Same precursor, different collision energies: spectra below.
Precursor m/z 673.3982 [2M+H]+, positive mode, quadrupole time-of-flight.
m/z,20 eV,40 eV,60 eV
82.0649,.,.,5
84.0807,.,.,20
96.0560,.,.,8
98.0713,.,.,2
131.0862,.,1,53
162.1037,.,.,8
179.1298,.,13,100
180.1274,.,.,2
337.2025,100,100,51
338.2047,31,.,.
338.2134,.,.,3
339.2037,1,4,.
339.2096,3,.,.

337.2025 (C20H25N4O+) dominates at low energy and 179.1298 (C9H15N4+) at high energy.
1. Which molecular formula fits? C20H24N4O
2. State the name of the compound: N-[1-(1,2,3,4-tetrahydronaphthalene-1-carbonyl)piperidin-4-yl]pyridazin-3-amine
3. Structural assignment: O=C(C1CCCc2ccccc21)N1CCC(Nc2cccnn2)CC1
